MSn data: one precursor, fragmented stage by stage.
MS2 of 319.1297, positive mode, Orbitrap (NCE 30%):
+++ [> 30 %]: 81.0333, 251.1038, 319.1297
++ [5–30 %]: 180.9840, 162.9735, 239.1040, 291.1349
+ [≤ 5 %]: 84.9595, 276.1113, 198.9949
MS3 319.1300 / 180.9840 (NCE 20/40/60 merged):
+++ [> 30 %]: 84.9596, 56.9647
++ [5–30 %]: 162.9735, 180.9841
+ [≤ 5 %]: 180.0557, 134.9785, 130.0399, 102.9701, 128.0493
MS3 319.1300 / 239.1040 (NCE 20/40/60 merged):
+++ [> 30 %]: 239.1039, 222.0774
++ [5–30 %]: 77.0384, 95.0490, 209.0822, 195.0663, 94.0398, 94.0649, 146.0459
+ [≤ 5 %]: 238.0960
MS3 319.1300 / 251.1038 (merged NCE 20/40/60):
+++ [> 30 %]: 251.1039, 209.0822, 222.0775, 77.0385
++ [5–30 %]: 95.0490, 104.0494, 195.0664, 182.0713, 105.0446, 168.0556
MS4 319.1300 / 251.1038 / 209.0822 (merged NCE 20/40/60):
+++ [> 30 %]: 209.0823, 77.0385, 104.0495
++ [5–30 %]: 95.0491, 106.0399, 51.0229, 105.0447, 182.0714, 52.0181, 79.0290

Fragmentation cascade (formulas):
C17H15N6O+, minus C5H4O gives C12H11N6+
C17H15N6O+, minus C4H4O gives C13H11N6+, minus CH2N2 gives C12H9N4+
Ion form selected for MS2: [M+H]+. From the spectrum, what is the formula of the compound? C17H14N6O. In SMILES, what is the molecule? c1ccc(Nc2nc(NCc3ccco3)nc3nccnc23)cc1.
